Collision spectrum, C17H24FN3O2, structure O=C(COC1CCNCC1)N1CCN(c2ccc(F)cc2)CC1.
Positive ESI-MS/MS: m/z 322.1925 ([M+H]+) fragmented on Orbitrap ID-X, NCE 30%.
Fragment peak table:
S (above 30% of base peak): 84.081 [C5H10N+]. M (5-30%): 239.119 [C12H16FN2O2+]; 56.049 [C3H6N+]; 322.192 [C17H25FN3O2+]; 55.054 [C4H7+].
